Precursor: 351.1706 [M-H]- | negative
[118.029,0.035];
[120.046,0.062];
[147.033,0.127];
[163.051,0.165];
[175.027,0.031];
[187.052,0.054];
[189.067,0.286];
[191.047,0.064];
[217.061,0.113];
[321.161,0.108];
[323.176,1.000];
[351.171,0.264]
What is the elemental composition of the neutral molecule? C21H24N2O3. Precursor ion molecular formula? C21H23N2O3-. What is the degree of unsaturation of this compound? 11. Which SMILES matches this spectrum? CC(Cc1ccc(C(C)C)cc1)NC(=O)c1ccc2c(c1)OCC(=O)N2. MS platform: Bruker timsTOF Pro 2. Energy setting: 40 eV. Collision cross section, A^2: 199.9.
